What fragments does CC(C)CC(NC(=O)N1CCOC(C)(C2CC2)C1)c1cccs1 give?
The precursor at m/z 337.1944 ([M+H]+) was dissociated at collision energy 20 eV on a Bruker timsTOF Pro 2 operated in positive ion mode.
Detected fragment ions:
97.011/999 "C5H5S+"; 100.076/31 "C5H10NO+"; 142.123/447 "C8H16NO+"; 153.074/511 "C9H13S+"; 166.160/28; 167.118/31 "C9H15N2O+"; 168.102/284 "C9H14NO2+"; 185.129/646 "C9H17N2O2+"; 253.191/540 "C14H25N2O2+"; 337.194/201 "C18H29N2O2S+"
CCS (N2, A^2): 183.9
